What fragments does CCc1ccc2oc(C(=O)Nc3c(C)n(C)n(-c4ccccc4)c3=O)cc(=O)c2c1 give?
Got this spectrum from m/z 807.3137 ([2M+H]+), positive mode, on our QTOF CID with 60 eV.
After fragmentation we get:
404.1618 / 100% C23H22N3O4+
386.1511 / 90% C23H20N3O3+
304.0960 / 22%
283.1096 / 4%
201.0553 / 64% C12H9O3+
145.0642 / 3% C10H9O+
Collision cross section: 281.1
